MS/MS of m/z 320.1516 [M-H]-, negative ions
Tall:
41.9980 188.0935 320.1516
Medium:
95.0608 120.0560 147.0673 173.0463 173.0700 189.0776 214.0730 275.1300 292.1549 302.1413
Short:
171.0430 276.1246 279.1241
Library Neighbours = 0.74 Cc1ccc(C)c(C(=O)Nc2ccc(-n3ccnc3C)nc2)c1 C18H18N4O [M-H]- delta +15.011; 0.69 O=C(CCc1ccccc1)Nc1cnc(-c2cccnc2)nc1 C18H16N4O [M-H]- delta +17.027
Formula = C18H19N5O
Fragments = 214.0730 C10H8N5O-, 188.0935 C9H10N5-, 173.0700 C8H7N5-, 95.0608 C5H7N2-, 41.9980 CNO-
Diagnostic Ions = 41.9980 = cyanate
Smiles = Cc1ccc(C)c(C(=O)Nc2cnc(-n3nc(C)cc3C)nc2)c1
Instrument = Orbitrap ID-X
Collision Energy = 45% (normalized)
